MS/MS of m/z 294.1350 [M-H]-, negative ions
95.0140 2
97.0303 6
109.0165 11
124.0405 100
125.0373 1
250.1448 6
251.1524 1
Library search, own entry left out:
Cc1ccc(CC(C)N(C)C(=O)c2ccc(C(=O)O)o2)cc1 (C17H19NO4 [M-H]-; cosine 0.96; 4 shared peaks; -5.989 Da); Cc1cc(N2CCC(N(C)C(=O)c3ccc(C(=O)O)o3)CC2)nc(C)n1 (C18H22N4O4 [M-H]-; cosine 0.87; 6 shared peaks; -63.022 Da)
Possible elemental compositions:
C15H21NO5 (+1.0 ppm), C8H21N7O3S (-1.3 ppm), C16H22FNOS (+5.6 ppm), C13H18FN5O2 (-7.4 ppm), C15H22ClN3O (-9.7 ppm); 19 CHNOPSFCl formulas within 10 ppm
Molecular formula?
C15H21NO5
Rings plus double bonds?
6
Structural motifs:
carboxylic acid, amide, furan
Enter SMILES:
CCOC1CC(N(C)C(=O)c2ccc(C(=O)O)o2)C1(C)C
Which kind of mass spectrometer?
Bruker timsTOF Pro 2
Collision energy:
20/40/60 eV combined
CCS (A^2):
184.4
